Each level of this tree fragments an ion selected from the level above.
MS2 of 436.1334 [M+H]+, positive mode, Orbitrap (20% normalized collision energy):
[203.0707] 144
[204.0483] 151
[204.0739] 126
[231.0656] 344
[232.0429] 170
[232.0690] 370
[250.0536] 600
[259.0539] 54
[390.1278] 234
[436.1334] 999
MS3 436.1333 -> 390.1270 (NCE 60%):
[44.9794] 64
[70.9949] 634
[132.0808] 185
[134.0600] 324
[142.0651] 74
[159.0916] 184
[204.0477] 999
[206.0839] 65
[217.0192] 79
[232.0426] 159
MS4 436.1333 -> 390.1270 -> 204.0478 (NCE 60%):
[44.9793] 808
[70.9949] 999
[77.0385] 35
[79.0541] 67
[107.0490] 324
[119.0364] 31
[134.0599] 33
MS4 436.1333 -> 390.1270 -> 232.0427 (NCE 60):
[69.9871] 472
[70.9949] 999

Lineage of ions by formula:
C23H22N3O4S+ -(CH2O2)-> C22H20N3O2S+ -(C11H10N2O)-> C11H10NOS+
C23H22N3O4S+ -(CH2O2)-> C22H20N3O2S+ -(C10H10N2)-> C12H10NO2S+
Q: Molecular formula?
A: C23H21N3O4S
Q: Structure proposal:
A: COc1ccccc1-c1nc(CC(=O)NC(Cc2c[nH]c3ccccc23)C(=O)O)cs1
